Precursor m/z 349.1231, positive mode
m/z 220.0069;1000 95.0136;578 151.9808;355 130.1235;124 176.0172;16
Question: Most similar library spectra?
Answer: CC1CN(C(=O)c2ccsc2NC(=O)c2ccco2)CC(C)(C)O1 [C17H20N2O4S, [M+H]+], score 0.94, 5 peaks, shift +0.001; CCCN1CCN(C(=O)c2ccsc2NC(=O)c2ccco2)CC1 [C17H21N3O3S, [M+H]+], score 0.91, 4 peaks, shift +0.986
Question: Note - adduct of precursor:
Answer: [M+H]+
Question: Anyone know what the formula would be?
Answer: C17H20N2O4S
Question: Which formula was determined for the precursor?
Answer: C17H21N2O4S+
Question: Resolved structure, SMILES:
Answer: CCN(CC1CCOC1)C(=O)c1ccsc1NC(=O)c1ccco1
Question: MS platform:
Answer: Bruker timsTOF Pro 2
Question: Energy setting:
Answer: 40 eV
